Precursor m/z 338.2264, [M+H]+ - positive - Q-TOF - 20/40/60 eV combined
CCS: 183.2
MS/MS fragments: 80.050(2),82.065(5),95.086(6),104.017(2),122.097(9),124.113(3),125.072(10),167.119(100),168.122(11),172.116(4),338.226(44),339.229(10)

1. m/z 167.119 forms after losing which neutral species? C9H17NS
2. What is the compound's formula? C18H31N3OS
3. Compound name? N-[(1-cyclopropylpyrrolidin-3-yl)methyl]-1-thia-4-azaspiro[5.5]undecane-4-carboxamide
4. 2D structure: O=C(NCC1CCN(C2CC2)C1)N1CCSC2(CCCCC2)C1
